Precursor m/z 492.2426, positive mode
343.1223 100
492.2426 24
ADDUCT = [M+H]+
CANDIDATE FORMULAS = C27H33N5O2S (-0.4 ppm), C24H39F2NO3S2 (+2.8 ppm), C23H35F2NO8 (+4.6 ppm); 93 CHNOPSFCl formulas within 5 ppm
FORMULA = C27H33N5O2S
SMILES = COc1ccccc1N1CCN(c2cc(SCC(=O)NC(C)CCc3ccccc3)ncn2)CC1
NAME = 2-({6-[4-(2-METHOXYPHENYL)PIPERAZIN-1-YL]PYRIMIDIN-4-YL}SULFANYL)-N-(4-PHENYLBUTAN-2-YL)ACETAMIDE
INSTRUMENT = Orbitrap ID-X
COLLISION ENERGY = NCE 20
